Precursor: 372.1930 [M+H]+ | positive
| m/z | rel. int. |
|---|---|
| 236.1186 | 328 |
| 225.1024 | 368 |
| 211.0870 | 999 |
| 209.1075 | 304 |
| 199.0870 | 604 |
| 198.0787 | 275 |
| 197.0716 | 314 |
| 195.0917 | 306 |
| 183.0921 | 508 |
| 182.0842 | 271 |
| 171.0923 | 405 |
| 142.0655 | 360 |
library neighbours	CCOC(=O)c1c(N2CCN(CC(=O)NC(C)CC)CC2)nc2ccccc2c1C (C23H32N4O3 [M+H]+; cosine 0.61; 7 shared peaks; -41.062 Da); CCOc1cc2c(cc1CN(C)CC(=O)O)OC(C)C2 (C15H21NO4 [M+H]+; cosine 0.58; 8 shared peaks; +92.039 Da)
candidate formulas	C20H25N3O4 (+3.3 ppm), C17H29ClF3NO2 (+4.9 ppm), C16H29F3NO3P (+5.4 ppm), C15H25F4N3O3 (+6.8 ppm), C14H34N3O2PS2 (+7.3 ppm); 58 CHNOPSFCl formulas within 10 ppm
formula	C20H25N3O4
rdbe	10
smiles	CCOC(=O)c1c(N2CCN(C(=O)OCC)CC2)nc2ccccc2c1C
instrument	Bruker timsTOF Pro 2
collision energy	60 eV
ccs	186.9
